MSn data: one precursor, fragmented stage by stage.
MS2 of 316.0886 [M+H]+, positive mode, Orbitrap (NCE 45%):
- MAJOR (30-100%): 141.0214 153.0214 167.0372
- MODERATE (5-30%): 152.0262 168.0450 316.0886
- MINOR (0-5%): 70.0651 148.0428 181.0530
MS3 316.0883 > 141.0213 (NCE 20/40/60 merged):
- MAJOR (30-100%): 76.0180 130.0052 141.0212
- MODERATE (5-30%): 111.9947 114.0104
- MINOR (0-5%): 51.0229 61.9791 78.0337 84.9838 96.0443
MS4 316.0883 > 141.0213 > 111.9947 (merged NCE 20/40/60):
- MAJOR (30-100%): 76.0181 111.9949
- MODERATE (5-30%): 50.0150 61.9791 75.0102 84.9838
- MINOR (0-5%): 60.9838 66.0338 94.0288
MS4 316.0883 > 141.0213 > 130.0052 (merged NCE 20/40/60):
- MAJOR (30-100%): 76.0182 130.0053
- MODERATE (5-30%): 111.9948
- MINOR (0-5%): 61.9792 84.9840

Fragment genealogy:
C13H19ClN3O2S+ -(C7H13NO2S)-> C6H6ClN2+ -(CH3N)-> C5H3ClN+
Question: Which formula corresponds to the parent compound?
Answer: C13H18ClN3O2S
Question: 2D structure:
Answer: CN(CC1CN(c2ccc(Cl)cn2)C1)S(=O)(=O)C1CC1
Question: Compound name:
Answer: N-{[1-(5-chloropyridin-2-yl)azetidin-3-yl]methyl}-N-methylcyclopropanesulfonamide
